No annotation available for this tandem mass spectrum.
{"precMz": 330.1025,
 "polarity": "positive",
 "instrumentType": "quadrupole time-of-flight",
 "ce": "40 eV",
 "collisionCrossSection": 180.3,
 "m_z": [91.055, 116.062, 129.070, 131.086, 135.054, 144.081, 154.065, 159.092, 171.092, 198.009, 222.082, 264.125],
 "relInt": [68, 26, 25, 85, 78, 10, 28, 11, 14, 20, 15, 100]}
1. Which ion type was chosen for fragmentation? [M+H]+
2. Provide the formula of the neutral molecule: C15H15N5O2S
3. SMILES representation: O=S(=O)(Nc1nc2cnccn2n1)c1ccc2c(c1)CCCC2
